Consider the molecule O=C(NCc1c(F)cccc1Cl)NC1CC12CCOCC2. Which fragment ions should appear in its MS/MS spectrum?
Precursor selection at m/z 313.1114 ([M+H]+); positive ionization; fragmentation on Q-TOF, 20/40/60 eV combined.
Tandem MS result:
Large: m/z 111.0816 [C7H11O+]	128.1081 [C7H14NO+]	143.0071 [C7H5ClF+]
Medium: m/z 81.0706 [C6H9+]	82.0669 [C5H8N+]	91.0547 [C7H7+]	93.0705	110.0976 [C7H12N+]	160.0336 [C7H8ClFN+]	203.0393 [C8H9ClFN2O+]	313.1123 [C15H19ClFN2O2+]
Small: m/z 77.0392	79.0549	94.0680	215.0392 [C9H9ClFN2O+]	283.1030 [C14H17ClFN2O+]
